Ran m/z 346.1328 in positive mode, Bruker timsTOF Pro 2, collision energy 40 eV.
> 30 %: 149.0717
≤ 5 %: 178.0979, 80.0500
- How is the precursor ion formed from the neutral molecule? [M+H]+
- Molecular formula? C18H20ClN3O2
- functional_groups: amide; benzene ring; pyrrolidine; pyrazole; aryl chloride
- Library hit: 3-[3-(2-chlorophenoxy)pyrrolidine-1-carbonyl]-5-cyclopropyl-1-methyl-1H-pyrazole
- Top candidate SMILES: Cn1nc(C(=O)N2CCC(Oc3ccccc3Cl)C2)cc1C1CC1
